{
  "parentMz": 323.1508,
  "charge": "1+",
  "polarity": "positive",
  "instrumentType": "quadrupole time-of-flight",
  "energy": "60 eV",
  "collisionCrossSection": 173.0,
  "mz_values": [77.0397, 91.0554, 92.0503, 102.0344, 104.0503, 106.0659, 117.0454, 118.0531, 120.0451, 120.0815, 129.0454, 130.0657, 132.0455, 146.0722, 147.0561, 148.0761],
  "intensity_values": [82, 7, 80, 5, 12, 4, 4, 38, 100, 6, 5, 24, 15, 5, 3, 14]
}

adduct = [M+H]+
formula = C18H18N4O2
groups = amide; lactam; benzene ring
smiles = CCN(C(=O)C1=NN(c2ccccc2)C(=O)CN1)c1ccccc1
name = N-ethyl-6-oxo-N,1-diphenyl-1,4,5,6-tetrahydro-1,2,4-triazine-3-carboxamide
